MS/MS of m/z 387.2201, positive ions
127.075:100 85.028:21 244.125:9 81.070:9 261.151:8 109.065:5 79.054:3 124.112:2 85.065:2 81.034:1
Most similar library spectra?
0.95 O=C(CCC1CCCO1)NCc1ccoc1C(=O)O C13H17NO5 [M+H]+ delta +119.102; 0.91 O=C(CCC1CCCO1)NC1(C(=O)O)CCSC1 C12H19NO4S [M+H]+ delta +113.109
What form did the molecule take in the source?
[M+H]+
Monoisotopic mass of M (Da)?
386.2118
Formula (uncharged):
C21H27FN4O2
Formula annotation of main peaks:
244.125 C14H15FN3+, 127.075 C7H11O2+, 85.028 C4H5O2+
Write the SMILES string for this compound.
N#Cc1cnc(N2CCC(C3(NC(=O)CCC4CCCO4)CC3)CC2)c(F)c1
Which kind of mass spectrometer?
Orbitrap ID-X
CE:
30% (normalized)
